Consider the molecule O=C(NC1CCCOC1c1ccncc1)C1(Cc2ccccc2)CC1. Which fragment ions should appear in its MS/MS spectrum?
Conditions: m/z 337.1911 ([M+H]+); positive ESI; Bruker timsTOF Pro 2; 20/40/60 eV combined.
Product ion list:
106.0662 6 C7H8N+
134.0612 66 C8H8NO+
162.0927 100 C10H12NO+
337.1912 4 C21H25N2O2+
